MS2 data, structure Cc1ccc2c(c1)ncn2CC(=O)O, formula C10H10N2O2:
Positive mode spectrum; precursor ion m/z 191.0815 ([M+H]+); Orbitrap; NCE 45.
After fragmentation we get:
peak_mz: 118.0648, 131.0600, 132.0678, 133.0758, 145.0757, 146.0836, 191.0811
rel_int: 8, 5, 13, 6, 100, 18, 32
ann: -, C8H7N2+, C8H8N2+, C8H9N2+, C9H9N2+, C9H10N2+, C10H11N2O2+
